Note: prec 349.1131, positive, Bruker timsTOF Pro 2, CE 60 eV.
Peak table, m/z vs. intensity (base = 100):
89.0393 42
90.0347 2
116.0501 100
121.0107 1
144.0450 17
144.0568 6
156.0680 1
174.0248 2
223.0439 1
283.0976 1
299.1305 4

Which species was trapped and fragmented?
[M+H]+
Which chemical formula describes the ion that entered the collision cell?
C19H17N4OS+
Major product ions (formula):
144.0450 C9H6NO+, 116.0501 C8H6N+, 89.0393 C7H5+
Based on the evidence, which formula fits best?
C19H16N4OS
Annotation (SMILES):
Cn1ccnc1Sc1ccccc1NC(=O)c1cccc(CC#N)c1
Identify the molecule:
3-(cyanomethyl)-N-{2-[(1-methyl-1H-imidazol-2-yl)sulfanyl]phenyl}benzamide
